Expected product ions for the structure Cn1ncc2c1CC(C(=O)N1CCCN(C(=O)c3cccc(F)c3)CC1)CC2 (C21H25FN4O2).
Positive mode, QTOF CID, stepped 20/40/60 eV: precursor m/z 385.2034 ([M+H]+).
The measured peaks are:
++ (5-30%): [94.066 95.030 123.025 163.087 180.083 223.125]
+++ (above 30% of base peak): [135.092 385.205]
Ion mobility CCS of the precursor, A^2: 184.5
